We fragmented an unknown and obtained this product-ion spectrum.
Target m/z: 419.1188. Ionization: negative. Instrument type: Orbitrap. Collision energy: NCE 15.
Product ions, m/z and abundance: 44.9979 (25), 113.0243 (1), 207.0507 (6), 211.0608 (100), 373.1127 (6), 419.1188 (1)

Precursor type [M+HCOO]-; M(neutral) = 419.1188 - 44.9982 = 374.1206 Da.
Searched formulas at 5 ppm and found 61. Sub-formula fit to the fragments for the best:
C15H17F3N4O4 +1.1 ppm, 100%
C13H14N10O4 +1.7 ppm, 100%
C17H23FO6S +1.8 ppm, 100%
C16H22O10 -1.9 ppm, 100%
Parsimony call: C16H22O10 (-1.9 ppm, RDBE 6) beats C13H14N10O4, which covers the fragments equally but needs more heteroatom kinds.
Fragments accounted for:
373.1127 C16H21O10-, loss of formic acid from the adduct (CH2O2)
211.0608 C10H11O5-, loss of C7H12O7
207.0507 C7H11O7-, loss of C10H12O5
44.9979 CHO2-, loss of C16H22O10
Compound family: Phenylpropanoids and polyketides > Tannins > Hydrolyzable tannins
Identified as C16H22O10 (C16H22O10); SMILES: COc1cc(C(=O)OC2OC(CO)C(O)C(O)C2O)cc(OC)c1OC
Alternative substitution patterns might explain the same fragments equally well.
